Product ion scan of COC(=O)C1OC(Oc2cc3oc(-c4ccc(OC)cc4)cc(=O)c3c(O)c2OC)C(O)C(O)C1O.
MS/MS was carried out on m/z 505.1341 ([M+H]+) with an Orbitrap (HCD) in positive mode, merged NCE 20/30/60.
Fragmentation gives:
315.086;100 [C17H15O6+], 300.063;75 [C16H12O6+]
